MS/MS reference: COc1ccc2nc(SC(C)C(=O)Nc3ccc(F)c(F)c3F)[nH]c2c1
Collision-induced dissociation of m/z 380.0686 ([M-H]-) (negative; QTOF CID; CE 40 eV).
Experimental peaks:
mz <- c(106.010, 146.022, 147.056, 158.049, 162.998, 164.005, 179.029, 190.021, 205.044, 218.016, 233.040, 257.041)
intensity <- c(5, 100, 5, 6, 20, 58, 39, 34, 23, 54, 24, 5)
CCS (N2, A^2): 183.6
